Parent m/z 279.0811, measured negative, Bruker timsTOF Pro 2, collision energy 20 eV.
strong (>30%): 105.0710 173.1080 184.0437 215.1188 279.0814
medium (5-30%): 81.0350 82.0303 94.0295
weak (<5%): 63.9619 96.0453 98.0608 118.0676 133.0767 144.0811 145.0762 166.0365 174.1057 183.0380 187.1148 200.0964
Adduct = [M-H]-
Formula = C13H16N2O3S
Smiles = c1(C)ccc(CNS(=O)(=O)Cc2cc(C)on2)cc1
